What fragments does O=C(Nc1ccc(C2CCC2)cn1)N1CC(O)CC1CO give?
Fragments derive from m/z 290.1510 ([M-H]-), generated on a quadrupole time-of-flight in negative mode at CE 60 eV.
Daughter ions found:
mz,intensity,formula
119.062,100,C7H7N2-
114.059,8,
92.050,6,C6H6N-
